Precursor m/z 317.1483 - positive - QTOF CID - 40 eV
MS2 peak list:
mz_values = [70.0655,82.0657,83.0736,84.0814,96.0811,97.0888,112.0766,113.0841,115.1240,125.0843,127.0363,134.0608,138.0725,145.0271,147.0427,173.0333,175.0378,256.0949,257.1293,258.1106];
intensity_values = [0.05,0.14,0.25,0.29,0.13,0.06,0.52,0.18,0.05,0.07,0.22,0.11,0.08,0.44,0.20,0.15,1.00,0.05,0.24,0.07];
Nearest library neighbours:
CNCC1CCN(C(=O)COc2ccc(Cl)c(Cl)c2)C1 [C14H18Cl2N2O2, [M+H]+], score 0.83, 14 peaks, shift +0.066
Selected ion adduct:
[M+H]+
Which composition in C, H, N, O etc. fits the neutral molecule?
C15H19F3N2O2
Any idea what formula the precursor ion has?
C15H20F3N2O2+
Identify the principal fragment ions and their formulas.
175.0378 C8H6F3O+; 145.0271 C7H4F3+; 112.0766 C6H10NO+
Q: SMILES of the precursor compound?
CNCC1CCN(C(=O)COc2cccc(C(F)(F)F)c2)C1
